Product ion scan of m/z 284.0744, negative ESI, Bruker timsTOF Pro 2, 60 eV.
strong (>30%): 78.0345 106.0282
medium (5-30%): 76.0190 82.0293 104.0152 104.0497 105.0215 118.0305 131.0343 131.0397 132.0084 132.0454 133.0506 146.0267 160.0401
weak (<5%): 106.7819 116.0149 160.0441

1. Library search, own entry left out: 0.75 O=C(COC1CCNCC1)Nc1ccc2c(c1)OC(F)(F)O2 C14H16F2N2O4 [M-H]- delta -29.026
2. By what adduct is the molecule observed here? [M-H]-
3. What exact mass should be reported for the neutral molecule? 285.0813
4. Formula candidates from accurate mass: C13H13F2NO4 (+1.4 ppm), C10H20ClNO4S (+5.3 ppm), C11H18F3NS2 (-5.6 ppm), C11H10F3N5O (-7.3 ppm); 31 CHNOPSFCl formulas within 10 ppm
5. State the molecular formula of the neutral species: C13H13F2NO4
6. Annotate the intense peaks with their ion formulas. 160.0401 C9H6NO2-, 132.0454 C8H6NO-, 132.0084 C7H2NO2-, 106.0282 C6H4NO-, 82.0293 C4H4NO-, 78.0345 C5H4N-, 76.0190 C5H2N-
7. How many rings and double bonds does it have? 7
8. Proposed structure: C=CCOC(C)C(=O)Nc1ccc2c(c1)OC(F)(F)O2
9. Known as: N-(2,2-difluoro-1,3-dioxaindan-5-yl)-2-(prop-2-en-1-yloxy)propanamide
